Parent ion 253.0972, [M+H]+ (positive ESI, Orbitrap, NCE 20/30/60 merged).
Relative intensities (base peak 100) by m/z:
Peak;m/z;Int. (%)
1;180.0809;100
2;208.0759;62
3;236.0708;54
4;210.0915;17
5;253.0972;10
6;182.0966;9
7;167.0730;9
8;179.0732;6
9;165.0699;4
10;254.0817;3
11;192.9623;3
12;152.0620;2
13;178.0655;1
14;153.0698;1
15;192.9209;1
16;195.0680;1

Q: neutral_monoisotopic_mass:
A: 252.0899
Q: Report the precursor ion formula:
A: C15H13N2O2+
Q: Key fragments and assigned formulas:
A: 236.0708 C15H10NO2+; 210.0915 C14H12NO+; 208.0759 C14H10NO+; 182.0966 C13H12N+; 180.0809 C13H10N+; 179.0732 C13H9N+; 167.0730 C12H9N+; 165.0699 C13H9+
Q: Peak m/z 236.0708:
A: C15H10NO2+
Q: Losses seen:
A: H3N (ammonia) to 236.0708, CHNO (isocyanic acid) to 210.0915, CH3NO (formamide (or NH3 + CO)) to 208.0759
Q: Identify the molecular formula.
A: C15H12N2O2
Q: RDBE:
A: 11
Q: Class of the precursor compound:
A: Organoheterocyclic compounds > Benzazepines > Dibenzazepines
Q: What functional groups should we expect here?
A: ketone, urea, benzene ring
Q: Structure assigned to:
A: Oxcarbazepine
Q: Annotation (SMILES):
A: NC(=O)N1c2ccccc2CC(=O)c2ccccc21
